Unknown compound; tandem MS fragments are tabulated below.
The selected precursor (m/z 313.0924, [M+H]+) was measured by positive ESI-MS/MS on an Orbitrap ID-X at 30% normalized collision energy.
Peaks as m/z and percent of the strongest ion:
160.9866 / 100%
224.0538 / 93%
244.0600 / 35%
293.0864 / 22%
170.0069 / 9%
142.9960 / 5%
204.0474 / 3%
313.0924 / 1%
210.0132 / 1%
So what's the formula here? C13H14F2N4OS
Moieties: amide; piperidine; thiophene
Please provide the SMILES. C1CC(n2cncn2)CN(C(=O)c2ccsc2C(F)F)C1
